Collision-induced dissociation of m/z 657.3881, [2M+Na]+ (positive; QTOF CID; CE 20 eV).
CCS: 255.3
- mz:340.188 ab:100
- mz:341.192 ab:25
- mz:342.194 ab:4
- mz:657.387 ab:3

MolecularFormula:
C19H27NO3
For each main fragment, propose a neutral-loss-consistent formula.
340.188 C19H27NNaO3+
